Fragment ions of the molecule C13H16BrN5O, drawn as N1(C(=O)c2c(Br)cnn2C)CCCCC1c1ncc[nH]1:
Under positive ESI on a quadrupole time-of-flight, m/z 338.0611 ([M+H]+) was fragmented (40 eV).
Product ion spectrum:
  186.9505=999
  135.0921=254
  84.0812=74
  107.0608=71
  81.0452=63
  178.0980=63
  133.0762=37
  108.0682=34
  120.0682=29
  119.0607=27
  338.0601=25
